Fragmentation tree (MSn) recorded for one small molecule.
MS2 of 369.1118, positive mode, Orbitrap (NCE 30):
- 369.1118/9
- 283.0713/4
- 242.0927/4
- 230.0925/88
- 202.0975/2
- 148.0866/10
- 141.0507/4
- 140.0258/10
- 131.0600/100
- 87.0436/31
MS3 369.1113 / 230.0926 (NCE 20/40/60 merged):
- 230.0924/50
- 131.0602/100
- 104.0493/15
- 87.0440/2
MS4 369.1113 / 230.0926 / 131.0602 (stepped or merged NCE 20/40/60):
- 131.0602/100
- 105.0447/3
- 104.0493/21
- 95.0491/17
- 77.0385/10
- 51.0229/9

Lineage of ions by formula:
C19H18ClN4O2+, minus C7H6ClN gives C12H12N3O2+, minus C4H5NO2 gives C8H7N2+
ADDUCT	[M+H]+
FORMULA	C19H17ClN4O2
SMILES	O=C(NCc1nc2ccccc2[nH]1)C1CC(=O)N(c2ccc(Cl)cc2)C1
NAME	N-[(1H-1,3-benzodiazol-2-yl)methyl]-1-(4-chlorophenyl)-5-oxopyrrolidine-3-carboxamide
